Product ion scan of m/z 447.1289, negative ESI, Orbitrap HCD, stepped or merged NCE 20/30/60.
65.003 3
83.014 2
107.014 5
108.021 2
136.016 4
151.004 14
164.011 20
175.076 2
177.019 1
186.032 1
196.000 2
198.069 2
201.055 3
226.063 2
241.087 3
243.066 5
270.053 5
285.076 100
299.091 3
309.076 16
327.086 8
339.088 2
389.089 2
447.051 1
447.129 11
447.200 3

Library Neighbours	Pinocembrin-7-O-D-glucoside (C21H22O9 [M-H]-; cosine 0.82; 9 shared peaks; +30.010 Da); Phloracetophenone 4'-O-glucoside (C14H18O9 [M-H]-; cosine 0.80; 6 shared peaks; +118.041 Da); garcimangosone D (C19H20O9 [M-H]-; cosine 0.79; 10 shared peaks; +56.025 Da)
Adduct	[M-H]-
Neutral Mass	448.1369
Candidate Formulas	C17H24F4O9 (+1.2 ppm), C22H24O10 (-1.7 ppm), C17H27F3O8S (-3.8 ppm), C14H31Cl2N6O2PS (+4.0 ppm), C13H24Cl2F6N6 (+4.0 ppm); 149 CHNOPSFCl formulas within 5 ppm
Formula	C22H24O10
Precursor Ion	C22H23O10-
Fragments	327.086 C18H15O6-, 309.076 C18H13O5-, 285.076 C16H13O5-, 164.011 C8H4O4-, 151.004 C7H3O4-
Neutral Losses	C6H10O5 (an anhydrohexose) to 285.076
Np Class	Shikimates and Phenylpropanoids / Flavonoids
Smiles	COc1ccc(C2CC(=O)c3c(O)cc(OC4OC(CO)C(O)C(O)C4O)cc3O2)cc1
Name	Isosakuranin
